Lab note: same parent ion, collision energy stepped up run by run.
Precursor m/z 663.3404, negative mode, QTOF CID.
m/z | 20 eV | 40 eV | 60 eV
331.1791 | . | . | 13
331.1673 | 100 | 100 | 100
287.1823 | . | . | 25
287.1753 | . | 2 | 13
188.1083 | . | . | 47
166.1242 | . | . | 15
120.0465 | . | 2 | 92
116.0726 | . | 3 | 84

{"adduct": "[2M-H]-", "formula": "C18H24N2O4", "smiles": "CC(C)C(NC(=O)C1CCN(C(=O)c2ccccc2)CC1)C(=O)O"}
